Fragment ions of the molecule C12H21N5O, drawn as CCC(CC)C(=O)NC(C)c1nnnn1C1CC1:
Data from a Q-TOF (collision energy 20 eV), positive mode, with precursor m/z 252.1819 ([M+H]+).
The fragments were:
>30% at m/z 154.109 [C6H12N5+] 111.067 [C4H7N4+].
5-30% at m/z 71.087 [C5H11+] 99.081 [C6H11O+].
<5% at m/z 137.083 [C6H9N4+].
CCS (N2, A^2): 158.8
